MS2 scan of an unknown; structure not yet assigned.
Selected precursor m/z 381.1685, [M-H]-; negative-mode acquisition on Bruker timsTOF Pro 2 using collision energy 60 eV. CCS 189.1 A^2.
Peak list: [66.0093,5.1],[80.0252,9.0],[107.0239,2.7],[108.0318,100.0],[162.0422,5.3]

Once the [M-H]- adduct is accounted for, M = 381.1685 + 1.0073 = 382.1758 Da.
10 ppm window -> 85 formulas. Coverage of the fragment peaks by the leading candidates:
C19H22N6O3 +1.1 ppm, 100%
C16H23FN6O4 -1.8 ppm, 100%
C19H30N2O2S2 +2.4 ppm, 100%
Coverage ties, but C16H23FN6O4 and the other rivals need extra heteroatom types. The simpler C19H22N6O3 is right (+1.1 ppm; RDBE 12).
Top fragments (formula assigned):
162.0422 C6H4N5O-, loss of C13H17NO2
108.0318 C3H2N5-, loss of C16H19NO3
66.0093 C2N3-, loss of C17H21N3O3
In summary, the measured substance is COc1cccc(C2CCN(C(=O)CCc3nc(-c4nnc[nH]4)no3)CC2)c1, of composition C19H22N6O3.
